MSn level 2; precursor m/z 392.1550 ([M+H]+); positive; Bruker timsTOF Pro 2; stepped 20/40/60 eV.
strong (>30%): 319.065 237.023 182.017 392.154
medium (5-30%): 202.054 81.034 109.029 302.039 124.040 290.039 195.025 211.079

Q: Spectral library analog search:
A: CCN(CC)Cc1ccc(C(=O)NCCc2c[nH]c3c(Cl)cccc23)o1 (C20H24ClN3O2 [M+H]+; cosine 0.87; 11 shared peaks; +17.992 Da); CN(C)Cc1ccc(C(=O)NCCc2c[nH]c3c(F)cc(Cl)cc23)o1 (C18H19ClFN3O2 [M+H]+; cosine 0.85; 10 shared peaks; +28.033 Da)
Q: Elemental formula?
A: C20H23ClFN3O2
Q: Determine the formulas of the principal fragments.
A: 319.065 C16H13ClFN2O2+; 237.023 C11H7ClFN2O+; 182.017 C9H6ClFN+
Q: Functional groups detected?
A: amide; tertiary amine; benzene ring; indole; furan; aryl fluoride; aryl chloride
Q: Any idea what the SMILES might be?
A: CCN(CC)Cc1ccc(C(=O)NCCc2c[nH]c3cc(F)c(Cl)cc23)o1
